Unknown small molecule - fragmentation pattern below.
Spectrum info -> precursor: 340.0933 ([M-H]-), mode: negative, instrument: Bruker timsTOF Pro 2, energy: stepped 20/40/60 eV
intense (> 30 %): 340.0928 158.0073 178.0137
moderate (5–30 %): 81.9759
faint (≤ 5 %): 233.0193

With [M-H]- as the ion type, we get M = 340.0933 + 1.0073 = 341.1006.
Elemental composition C18H16FN3OS (+2.2 ppm, RDBE 12), picked from 76 formulas within 10 ppm.
What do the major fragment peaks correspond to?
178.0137 C9H5FNS-, loss of C9H10N2O
158.0073 C9H4NS-, loss of C9H11FN2O
81.9759 C3NS-, loss of C15H15FN2O
Putative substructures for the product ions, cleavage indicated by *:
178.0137 *c1nc(-c2ccccc2F)cs1
158.0073 *c1nc(-c2ccccc2*)cs1
81.9759 *c1csc(*)n1
The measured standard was N-{[4-(2-fluorophenyl)-1,3-thiazol-2-yl]methyl}-2,6-dimethylpyridine-3-carboxamide (C18H16FN3OS), SMILES Cc1ccc(C(=O)NCc2nc(-c3ccccc3F)cs2)c(C)n1.
